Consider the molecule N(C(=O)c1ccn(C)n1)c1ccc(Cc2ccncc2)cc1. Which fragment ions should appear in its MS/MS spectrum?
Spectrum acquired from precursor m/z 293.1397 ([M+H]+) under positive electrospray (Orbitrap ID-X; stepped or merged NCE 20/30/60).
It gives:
below 5%: m/z 54.0339 167.0731 [C12H9N+] 183.0918 [C12H11N2+]
5-30%: m/z 169.0888 [C12H11N+] 184.0996 [C12H12N2+] 211.0867 [C13H11N2O+]
above 30% of base peak: m/z 109.0395 [C5H5N2O+] 293.1398 [C17H17N4O+]
